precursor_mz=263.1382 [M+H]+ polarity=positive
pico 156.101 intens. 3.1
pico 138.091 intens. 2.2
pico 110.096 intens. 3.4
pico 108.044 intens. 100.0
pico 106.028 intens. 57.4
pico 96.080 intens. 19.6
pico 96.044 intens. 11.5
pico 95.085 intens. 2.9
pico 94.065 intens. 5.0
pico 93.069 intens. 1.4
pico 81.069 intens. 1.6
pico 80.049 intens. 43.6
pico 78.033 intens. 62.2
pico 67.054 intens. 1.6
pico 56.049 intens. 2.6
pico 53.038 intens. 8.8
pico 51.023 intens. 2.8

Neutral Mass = 262.1317
Formula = C14H18N2O3
Fragments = 108.044 C6H6NO+, 106.028 C6H4NO+, 78.033 C5H4N+
Groups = carboxylic acid, amide, pyridine, piperidine
Smiles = O=C(O)CCC1CCCN(C(=O)c2cccnc2)C1
Instrument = Orbitrap ID-X
Collision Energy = NCE 60
